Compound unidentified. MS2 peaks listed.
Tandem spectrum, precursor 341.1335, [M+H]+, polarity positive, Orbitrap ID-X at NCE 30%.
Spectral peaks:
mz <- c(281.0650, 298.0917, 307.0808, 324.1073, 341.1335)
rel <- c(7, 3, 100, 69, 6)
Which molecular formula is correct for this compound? C14H15F3N6O
Structure, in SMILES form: FC(F)(F)c1cccc(Nc2nc(NCCN)ncc2C(N)=O)c1
Assigned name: Syk Inhibitor II
